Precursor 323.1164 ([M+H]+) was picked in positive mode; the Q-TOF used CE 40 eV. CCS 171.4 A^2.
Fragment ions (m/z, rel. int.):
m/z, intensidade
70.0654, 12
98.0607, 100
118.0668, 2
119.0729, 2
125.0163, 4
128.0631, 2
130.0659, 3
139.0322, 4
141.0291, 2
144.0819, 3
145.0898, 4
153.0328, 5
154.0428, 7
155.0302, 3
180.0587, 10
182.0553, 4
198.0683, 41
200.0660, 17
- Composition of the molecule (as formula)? C16H19ClN2O3
- Anyone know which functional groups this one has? amide, lactam, benzene ring, morpholine, aryl chloride
- Enter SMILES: c1cc(Cl)cc(C2CN(C(=O)C3CCCC(=O)N3)CCO2)c1
